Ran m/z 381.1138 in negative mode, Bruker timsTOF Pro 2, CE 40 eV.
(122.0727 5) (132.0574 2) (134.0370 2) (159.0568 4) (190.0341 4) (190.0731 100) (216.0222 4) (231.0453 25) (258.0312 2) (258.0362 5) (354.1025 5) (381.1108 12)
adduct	[M-H]-
formula	C18H18N6O2S
precursor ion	C18H17N6O2S-
fragments	354.1025 C17H16N5O2S-; 258.0362 C12H8N3O2S-; 122.0727 C6H8N3-
smiles	CNc1nc(C)cc(C(=O)Nc2nc(-c3ccc(NC(C)=O)cc3)cs2)n1
name	N-[4-(4-acetamidophenyl)-1,3-thiazol-2-yl]-6-methyl-2-(methylamino)pyrimidine-4-carboxamide
